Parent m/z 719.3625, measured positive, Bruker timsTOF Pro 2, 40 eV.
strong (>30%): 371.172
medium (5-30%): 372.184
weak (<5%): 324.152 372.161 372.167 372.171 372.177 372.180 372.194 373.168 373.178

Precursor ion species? [2M+Na]+
Neutral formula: C19H25FN2O3
